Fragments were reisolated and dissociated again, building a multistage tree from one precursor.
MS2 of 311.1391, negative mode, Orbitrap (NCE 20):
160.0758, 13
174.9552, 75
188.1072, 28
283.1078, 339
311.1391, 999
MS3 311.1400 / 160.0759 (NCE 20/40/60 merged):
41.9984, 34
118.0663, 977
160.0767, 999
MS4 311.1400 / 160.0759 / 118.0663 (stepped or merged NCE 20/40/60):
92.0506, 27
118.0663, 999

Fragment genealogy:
C18H19N2O3-, minus C8H9NO2 gives C10H10NO-, minus C2H2O gives C8H8N-
1. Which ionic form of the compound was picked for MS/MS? [M-H]-
2. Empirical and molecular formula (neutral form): C18H20N2O3
3. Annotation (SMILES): CC(=O)Nc1ccc(C2(C(=O)NCc3ccco3)CCC2)cc1
4. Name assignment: 1-(4-ACETAMIDOPHENYL)-N-[(FURAN-2-YL)METHYL]CYCLOBUTANE-1-CARBOXAMIDE
